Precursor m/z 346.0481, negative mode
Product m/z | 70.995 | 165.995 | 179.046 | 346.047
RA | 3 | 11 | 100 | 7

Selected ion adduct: [M-H]-
Neutral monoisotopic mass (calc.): 347.0551
What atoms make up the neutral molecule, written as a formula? C13H12F3N3O3S
Formula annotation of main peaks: 179.046 C8H7N2O3-
Compute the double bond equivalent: 8
Annotated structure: Cc1nc(C(F)(F)F)sc1C(=O)NCC(=O)NCc1ccco1
Assigned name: N-[(furan-2-yl)methyl]-2-{[4-methyl-2-(trifluoromethyl)-1,3-thiazol-5-yl]formamido}acetamide
Instrument: Bruker timsTOF Pro 2
Energy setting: 20/40/60 eV combined
CCS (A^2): 182.2
